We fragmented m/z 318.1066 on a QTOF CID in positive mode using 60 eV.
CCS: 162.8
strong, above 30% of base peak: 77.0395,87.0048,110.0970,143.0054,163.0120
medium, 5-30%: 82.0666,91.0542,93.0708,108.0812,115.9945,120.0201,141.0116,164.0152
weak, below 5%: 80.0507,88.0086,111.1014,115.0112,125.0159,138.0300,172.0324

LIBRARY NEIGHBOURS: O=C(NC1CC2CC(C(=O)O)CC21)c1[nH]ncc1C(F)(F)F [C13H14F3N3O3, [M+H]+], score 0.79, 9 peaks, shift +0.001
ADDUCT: [M+H]+
CANDIDATE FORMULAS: C15H18ClF2NO2 (-0.3 ppm), C13H14F3N3O3 (+1.9 ppm), C11H19F3NO4P (-3.3 ppm); 52 CHNOPSFCl formulas within 10 ppm
FORMULA: C13H14F3N3O3
FRAGMENTS: 163.0120 C5H2F3N2O+, 143.0054 C5HF2N2O+, 110.0970 C7H12N+, 108.0812 C7H10N+, 91.0542 C7H7+, 82.0666 C5H8N+
GROUPS: carboxylic acid; amide; pyrrolidine; pyrazole; trifluoromethyl
SMILES: O=C(c1[nH]ncc1C(F)(F)F)N1CCC2(C(=O)O)CCCC12
